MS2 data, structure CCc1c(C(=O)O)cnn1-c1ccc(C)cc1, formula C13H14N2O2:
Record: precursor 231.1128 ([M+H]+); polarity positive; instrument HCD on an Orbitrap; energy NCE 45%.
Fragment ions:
DOMINANT: 159.092; 172.100; 132.081; 187.123; 117.057; 146.096; 231.113; 130.065; 131.073; 91.054; 185.071; 171.092
